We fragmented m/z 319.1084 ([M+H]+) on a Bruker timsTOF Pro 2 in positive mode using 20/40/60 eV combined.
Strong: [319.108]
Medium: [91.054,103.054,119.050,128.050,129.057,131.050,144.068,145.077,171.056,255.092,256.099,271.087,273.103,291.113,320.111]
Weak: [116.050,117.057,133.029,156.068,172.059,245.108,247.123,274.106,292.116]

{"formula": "C19H14N2O3", "name": "1-oxo-N-(quinolin-5-yl)-3,4-dihydro-1H-2-benzopyran-3-carboxamide", "smiles": "O=C1OC(C(=O)Nc2cccc3ncccc23)Cc2ccccc21"}
